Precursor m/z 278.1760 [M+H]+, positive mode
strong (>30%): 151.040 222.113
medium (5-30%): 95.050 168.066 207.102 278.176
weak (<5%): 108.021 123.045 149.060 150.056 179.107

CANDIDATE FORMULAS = C16H23NO3 (+3.4 ppm), C14H20FN5 (-5.6 ppm), C13H27NO3S (-8.8 ppm); 10 CHNOPSFCl formulas within 10 ppm
FORMULA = C16H23NO3
FRAGMENTS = 222.113 C12H16NO3+; 207.102 C12H15O3+; 168.066 C8H10NO3+; 151.040 C8H7O3+; 95.050 C6H7O+
NEUTRAL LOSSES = C4H8 (butene) to 222.113
SMILES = COc1ccc(C(=O)NCC2CC2)c(OCC(C)C)c1
INSTRUMENT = Bruker timsTOF Pro 2
COLLISION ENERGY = 20/40/60 eV combined
CCS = 169.1
